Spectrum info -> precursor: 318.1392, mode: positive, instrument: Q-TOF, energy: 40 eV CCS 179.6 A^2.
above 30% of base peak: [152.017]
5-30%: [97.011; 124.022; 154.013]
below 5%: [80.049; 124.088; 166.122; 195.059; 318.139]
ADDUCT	[M+H]+
FORMULA	C15H19N5OS
SMILES	C(=O)(c1csc(C2CC2)n1)N1CCn2c(nnc2C(C)C)C1
